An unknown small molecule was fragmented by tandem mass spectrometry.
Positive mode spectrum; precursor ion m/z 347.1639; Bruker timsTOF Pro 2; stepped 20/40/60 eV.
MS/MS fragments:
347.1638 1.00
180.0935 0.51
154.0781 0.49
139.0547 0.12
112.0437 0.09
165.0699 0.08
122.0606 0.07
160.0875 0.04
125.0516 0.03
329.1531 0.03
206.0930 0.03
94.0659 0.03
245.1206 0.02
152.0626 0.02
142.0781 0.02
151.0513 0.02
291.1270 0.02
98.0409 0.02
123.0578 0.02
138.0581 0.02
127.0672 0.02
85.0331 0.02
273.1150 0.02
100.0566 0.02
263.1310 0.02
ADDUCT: [M+H]+
FORMULA: C16H19FN6O2
SMILES: CCc1ncnc(N2CC(N3CC(c4nc(C)no4)CC3=O)C2)c1F
